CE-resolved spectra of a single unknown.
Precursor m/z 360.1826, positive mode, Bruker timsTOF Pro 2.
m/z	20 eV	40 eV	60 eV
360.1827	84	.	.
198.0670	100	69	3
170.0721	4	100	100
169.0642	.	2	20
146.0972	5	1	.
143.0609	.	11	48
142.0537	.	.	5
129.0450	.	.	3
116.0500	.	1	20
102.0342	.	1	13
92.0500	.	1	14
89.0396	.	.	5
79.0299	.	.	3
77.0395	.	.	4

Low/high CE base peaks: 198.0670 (C11H8N3O+) / 170.0721 (C10H8N3+).
Adduct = [M+H]+
Fragments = 198.0670 C11H8N3O+, 170.0721 C10H8N3+, 143.0609 C9H7N2+, 116.0500 C8H6N+, 102.0342 C7H4N+, 92.0500 C6H6N+
Formula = C21H21N5O
Smiles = NC1CN(C(=O)c2cccc(Nc3cnccn3)c2)CC1c1ccccc1
